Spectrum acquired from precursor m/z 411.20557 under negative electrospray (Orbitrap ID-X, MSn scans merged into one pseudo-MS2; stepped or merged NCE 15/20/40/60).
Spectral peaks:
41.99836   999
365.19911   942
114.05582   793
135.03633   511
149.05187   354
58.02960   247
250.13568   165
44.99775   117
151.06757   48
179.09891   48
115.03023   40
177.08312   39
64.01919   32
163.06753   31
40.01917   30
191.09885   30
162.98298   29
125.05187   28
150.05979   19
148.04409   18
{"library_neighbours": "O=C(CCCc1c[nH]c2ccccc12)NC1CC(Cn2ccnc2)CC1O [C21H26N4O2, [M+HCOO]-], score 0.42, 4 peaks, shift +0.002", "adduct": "[M+HCOO]-", "neutral_mass": "366.2067", "candidate_formulas": "C18H27FN4O3 (+1.8 ppm), C13H31ClN8S (-2.0 ppm), C17H32ClFN2O3 (-3.2 ppm), C13H28ClFN8O (+4.1 ppm); 18 CHNOPSFCl formulas within 5 ppm", "formula": "C18H27FN4O3", "smiles": "CC(=O)N1CCCN(c2ccc(F)cc2NC(=O)NC(C)(C)CO)CC1"}
